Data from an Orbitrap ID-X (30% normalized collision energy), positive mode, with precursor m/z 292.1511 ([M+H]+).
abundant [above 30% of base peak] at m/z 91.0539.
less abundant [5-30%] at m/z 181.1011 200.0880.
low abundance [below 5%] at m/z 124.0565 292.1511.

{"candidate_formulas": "C12H25N3OS2 (-0.3 ppm), C17H19F2NO (+1.2 ppm), C7H17F4N7O (+2.6 ppm), C14H20F3NO2 (-2.7 ppm); 7 CHNOPSFCl formulas within 5 ppm", "formula": "C17H19F2NO", "fragments": "200.0880 C10H12F2NO+, 181.1011 C14H13+, 124.0565 C4H8F2NO+, 91.0539 C7H7+", "smiles": "OCC(F)(F)CN(Cc1ccccc1)Cc1ccccc1"}
